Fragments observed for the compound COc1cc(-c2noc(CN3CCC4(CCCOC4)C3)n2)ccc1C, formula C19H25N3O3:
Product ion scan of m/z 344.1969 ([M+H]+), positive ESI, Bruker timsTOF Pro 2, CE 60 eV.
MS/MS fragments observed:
mz: 111.082; 154.123; 83.087; 93.071; 91.055; 77.040; 81.071; 96.082
Abund: 999; 265; 191; 184; 80; 69; 31; 31
CCS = 193.4
